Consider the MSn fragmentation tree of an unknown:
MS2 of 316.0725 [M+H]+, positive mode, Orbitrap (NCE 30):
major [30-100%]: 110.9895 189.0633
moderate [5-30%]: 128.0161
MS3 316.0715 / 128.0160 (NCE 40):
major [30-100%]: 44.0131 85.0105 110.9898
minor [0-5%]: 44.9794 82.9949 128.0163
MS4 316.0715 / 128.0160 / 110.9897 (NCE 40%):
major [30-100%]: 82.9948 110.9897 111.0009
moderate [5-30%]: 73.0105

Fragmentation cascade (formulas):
C13H13F3N3OS+, minus C8H7F3N2 gives C5H6NOS+, minus H3N gives C5H3OS+
Which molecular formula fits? C13H12F3N3OS. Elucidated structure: Cc1cc(C(F)(F)F)nc(CCNC(=O)c2ccsc2)n1.
